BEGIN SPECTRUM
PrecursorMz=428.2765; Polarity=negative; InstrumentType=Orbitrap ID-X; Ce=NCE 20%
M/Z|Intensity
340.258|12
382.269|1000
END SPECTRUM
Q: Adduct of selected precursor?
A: [M+HCOO]-
Q: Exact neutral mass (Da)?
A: 383.2784
Q: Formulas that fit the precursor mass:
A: C20H37N3O4 (-0.3 ppm), C21H38FN3S (+3.3 ppm), C20H40ClF2NO (+4.3 ppm), C23H36F3N (-4.4 ppm); 12 CHNOPSFCl formulas within 5 ppm
Q: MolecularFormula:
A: C20H37N3O4
Q: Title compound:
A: Calpain inhibitor I
Q: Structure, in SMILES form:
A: C(C(C)C)C(NC(C)=O)C(=O)NC(CC(C)C)C(=O)NC(C=O)CCCC
